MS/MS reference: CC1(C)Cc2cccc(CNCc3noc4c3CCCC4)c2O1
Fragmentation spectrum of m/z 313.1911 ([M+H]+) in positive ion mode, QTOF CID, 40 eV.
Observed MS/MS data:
91.054 (11, C7H7+), 105.070 (4, C8H9+), 119.050 (51, C8H7O+), 133.065 (2, C9H9O+), 133.102 (4, C10H13+), 143.086 (2, C11H11+), 161.097 (100, C11H13O+)
CCS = 181.1
